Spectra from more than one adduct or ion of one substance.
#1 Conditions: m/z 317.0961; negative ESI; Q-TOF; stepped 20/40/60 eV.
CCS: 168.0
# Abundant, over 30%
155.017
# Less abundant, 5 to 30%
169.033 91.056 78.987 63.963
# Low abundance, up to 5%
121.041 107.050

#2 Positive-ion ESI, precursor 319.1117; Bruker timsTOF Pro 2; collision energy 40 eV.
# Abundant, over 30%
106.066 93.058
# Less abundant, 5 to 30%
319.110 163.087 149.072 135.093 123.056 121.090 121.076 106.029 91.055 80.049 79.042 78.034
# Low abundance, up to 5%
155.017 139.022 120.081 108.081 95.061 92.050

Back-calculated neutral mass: 318.1034 from 317.0961 as [M-H]-, 318.1044 from 319.1117 as [M+H]+.
Formula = C16H18N2O3S
Fragments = from the [M-H]- precursor, 169.033 C8H9O2S-; 155.017 C7H7O2S-; 91.056 C7H7-; 78.987 CH3O2S-; 63.963 O2S-
Smiles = Cc1ccc(S(=O)(=O)CC(C)NC(=O)c2ccncc2)cc1
